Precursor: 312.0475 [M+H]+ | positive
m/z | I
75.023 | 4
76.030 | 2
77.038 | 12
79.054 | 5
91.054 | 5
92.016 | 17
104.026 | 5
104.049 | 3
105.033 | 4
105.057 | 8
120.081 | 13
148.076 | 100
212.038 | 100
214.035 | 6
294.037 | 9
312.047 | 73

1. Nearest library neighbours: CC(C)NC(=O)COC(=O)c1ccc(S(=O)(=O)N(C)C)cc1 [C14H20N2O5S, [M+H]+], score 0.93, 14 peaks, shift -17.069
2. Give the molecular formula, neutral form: C12H13N3O3S2
3. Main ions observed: 294.037 C12H12N3O2S2+, 212.038 C9H10NO3S+, 92.016 C2H6NOS+, 79.054 C6H7+, 77.038 C6H5+
4. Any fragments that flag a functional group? 105.033 = benzoyl, 77.038 = phenyl
5. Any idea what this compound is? 4-(dimethylsulfamoyl)-N-(1,3-thiazol-2-yl)benzamide
6. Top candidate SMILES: CN(C)S(=O)(=O)c1ccc(C(=O)Nc2nccs2)cc1
7. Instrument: Bruker timsTOF Pro 2
8. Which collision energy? stepped 20/40/60 eV
9. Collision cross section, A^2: 174.2
